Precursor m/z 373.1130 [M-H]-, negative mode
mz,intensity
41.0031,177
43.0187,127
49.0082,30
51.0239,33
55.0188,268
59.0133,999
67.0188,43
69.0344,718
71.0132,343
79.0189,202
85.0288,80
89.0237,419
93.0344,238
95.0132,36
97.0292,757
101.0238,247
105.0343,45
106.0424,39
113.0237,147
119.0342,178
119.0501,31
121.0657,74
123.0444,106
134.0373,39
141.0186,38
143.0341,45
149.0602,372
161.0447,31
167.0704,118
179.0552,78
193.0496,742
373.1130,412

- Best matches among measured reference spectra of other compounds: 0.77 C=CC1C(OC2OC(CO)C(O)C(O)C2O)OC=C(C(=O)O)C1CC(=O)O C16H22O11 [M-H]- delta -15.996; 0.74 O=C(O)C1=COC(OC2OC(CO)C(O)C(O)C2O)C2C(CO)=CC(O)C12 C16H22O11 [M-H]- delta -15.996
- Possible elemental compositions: C13H20ClFN8S (-0.4 ppm), C16H22O10 (-2.7 ppm), C19H23N2O2PS (-4.0 ppm); 62 CHNOPSFCl formulas within 5 ppm
- From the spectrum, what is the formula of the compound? C16H22O10
- Ion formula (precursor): C16H21O10-
- What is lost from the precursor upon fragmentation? C6H12O6 (a hexose) to 193.0496
- What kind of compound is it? Organic oxygen compounds > Organooxygen compounds
- NP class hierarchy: Terpenoids; Monoterpenoids
- Identify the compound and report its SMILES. C=CC1C(OC2OC(CO)C(O)C(O)C2O)OC=C2C(=O)OC(O)CC21
- Name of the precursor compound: Secologanic acid
- Which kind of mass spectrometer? Orbitrap ID-X, MSn scans merged into one pseudo-MS2
- Collision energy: stepped or merged NCE 20/30/40/60
